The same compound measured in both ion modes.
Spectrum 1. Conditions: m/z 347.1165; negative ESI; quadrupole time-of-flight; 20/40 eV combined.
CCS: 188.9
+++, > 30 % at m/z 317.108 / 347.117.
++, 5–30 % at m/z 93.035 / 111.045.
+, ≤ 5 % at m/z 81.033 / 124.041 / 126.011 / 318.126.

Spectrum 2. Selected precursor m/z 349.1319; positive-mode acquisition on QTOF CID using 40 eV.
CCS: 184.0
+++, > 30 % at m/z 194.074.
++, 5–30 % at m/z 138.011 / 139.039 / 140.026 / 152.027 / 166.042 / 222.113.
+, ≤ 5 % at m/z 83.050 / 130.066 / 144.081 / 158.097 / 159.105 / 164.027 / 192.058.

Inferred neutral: 348.1238 from 347.1165 as [M-H]-, 348.1246 from 349.1319 as [M+H]+
Question: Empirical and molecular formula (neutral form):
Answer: C18H21ClN2O3
Question: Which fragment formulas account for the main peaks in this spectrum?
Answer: from the [M-H]- precursor, 317.108 C17H18ClN2O2-, 111.045 C6H7O2-, 93.035 C6H5O-
Question: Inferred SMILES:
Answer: Cc1cc(CO)oc1C(=O)NC1CCCN(c2ccccc2Cl)C1
